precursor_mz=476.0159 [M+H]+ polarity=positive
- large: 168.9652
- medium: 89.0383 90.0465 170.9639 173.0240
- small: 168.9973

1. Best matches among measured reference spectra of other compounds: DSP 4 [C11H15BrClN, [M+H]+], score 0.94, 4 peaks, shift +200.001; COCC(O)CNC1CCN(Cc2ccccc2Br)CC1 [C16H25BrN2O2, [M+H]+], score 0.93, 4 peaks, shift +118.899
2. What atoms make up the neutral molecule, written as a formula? C21H18BrNO5S
3. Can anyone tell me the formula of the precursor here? C21H19BrNO5S+
4. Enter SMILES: O=C(c1cc2ccccc2oc1=O)N(Cc1cccc(Br)c1)C1CCS(=O)(=O)C1
5. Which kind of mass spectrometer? Bruker timsTOF Pro 2
6. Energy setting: 60 eV
7. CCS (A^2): 198.4
